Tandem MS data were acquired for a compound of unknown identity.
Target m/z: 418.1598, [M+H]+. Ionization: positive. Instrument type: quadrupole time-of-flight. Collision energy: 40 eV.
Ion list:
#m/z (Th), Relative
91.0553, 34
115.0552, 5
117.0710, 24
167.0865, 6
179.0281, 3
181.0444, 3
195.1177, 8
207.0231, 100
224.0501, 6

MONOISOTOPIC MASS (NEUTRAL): 417.1511
Precursor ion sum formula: C24H24N3O2S+
Major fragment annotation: 195.1177 C15H15+; 181.0444 C8H9N2OS+; 167.0865 C13H11+; 117.0710 C9H9+; 115.0552 C9H7+
Looking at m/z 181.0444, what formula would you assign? C8H9N2OS+
If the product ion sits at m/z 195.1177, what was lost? C9H9N3O2S
Best-fit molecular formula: C24H23N3O2S
Total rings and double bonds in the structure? 15
Substructure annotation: amide; benzene ring; thiophene; pyrimidine
Proposed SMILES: Cc1c(C(=O)NCC(C)(c2ccccc2)c2ccccc2)sc2ncn(C)c(=O)c12
